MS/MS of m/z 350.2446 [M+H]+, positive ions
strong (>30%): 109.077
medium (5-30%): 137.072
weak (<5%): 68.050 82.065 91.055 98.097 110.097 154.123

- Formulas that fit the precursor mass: C16H32FN3O4 (-1.0 ppm), C19H31N3O3 (+2.2 ppm), C13H32N7O2P (+5.2 ppm), C19H31F4N (-5.6 ppm); 17 CHNOPSFCl formulas within 10 ppm
- What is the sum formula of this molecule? C19H31N3O3
- Groups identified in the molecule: amide, alcohol, piperidine, pyrazole
- Can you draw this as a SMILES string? Cc1nn(C(C)C)c(C)c1CC(=O)N1CCC2(CC1)CC(O)CCO2
- Instrument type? Bruker timsTOF Pro 2
- Energy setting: 60 eV
- Collision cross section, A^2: 196.0
